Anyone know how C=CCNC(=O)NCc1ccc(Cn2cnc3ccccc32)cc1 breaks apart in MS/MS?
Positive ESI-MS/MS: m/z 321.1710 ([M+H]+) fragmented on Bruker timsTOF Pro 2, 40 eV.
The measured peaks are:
# tall (above 30% of base peak)
93.070; 120.081
# medium (5-30%)
77.039; 91.055; 119.073
# short (below 5%)
103.055; 119.061; 146.060
